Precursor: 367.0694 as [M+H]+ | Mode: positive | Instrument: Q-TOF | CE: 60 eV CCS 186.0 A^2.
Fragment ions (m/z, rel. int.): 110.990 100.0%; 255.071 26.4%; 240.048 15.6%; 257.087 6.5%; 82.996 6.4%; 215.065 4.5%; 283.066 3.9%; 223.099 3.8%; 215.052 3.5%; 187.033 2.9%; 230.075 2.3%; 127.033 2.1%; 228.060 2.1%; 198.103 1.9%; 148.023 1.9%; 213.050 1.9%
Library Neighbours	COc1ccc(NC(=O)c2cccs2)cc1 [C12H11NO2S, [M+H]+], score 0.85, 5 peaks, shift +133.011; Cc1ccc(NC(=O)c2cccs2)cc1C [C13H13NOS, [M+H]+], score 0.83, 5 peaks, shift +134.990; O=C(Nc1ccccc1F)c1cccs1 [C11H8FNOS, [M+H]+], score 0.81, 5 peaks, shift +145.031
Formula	C18H14N4OS2
Groups	amide, benzene ring, thiophene, imidazole, thiazole
Smiles	Cn1ccnc1-c1sc(NC(=O)c2cccs2)nc1-c1ccccc1
